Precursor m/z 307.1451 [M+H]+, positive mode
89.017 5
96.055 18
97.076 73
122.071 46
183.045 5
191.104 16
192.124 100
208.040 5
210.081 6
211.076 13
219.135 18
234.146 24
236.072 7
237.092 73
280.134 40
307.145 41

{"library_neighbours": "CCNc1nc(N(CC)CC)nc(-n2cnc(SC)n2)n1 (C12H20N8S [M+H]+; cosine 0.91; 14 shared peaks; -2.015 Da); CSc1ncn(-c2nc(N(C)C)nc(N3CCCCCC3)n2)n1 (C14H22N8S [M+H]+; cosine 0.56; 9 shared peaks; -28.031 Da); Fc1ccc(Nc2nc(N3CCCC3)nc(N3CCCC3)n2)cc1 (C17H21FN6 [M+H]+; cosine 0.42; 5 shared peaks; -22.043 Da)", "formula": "C12H18N8S", "groups": "thioether; pyrrolidine", "smiles": "CCNc1nc(N2CCCC2)nc(-n2cnc(SC)n2)n1", "name": "N-ETHYL-4-[3-(METHYLSULFANYL)-1H-1,2,4-TRIAZOL-1-YL]-6-(PYRROLIDIN-1-YL)-1,3,5-TRIAZIN-2-AMINE", "instrument": "Orbitrap ID-X", "collision_energy": "NCE 45"}
